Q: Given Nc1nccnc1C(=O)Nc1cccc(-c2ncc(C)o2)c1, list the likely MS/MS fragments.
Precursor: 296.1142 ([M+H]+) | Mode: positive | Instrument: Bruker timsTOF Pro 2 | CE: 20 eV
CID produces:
<peak_list>
<p mz="94.0404" intensity="28" ann="C4H4N3+"/>
<p mz="122.0353" intensity="46" ann="C5H4N3O+"/>
<p mz="175.0869" intensity="53" ann="C10H11N2O+"/>
<p mz="201.0662" intensity="8" ann="C11H9N2O2+"/>
<p mz="254.1039" intensity="6" ann="C13H12N5O+"/>
<p mz="278.1042" intensity="14" ann="C15H12N5O+"/>
<p mz="296.1146" intensity="100" ann="C15H14N5O2+"/>
</peak_list>
